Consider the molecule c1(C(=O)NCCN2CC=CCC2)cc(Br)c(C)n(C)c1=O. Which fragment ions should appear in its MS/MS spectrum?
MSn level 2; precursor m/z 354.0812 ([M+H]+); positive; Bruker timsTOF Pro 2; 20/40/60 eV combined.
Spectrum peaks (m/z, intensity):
productMz=120.0686 relInt=4
productMz=148.0629 relInt=4
productMz=169.9603 relInt=4
productMz=171.9759 relInt=3
productMz=226.9819 relInt=72
productMz=227.9659 relInt=33
productMz=271.0079 relInt=100
productMz=354.0814 relInt=49
Collision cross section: 175.2
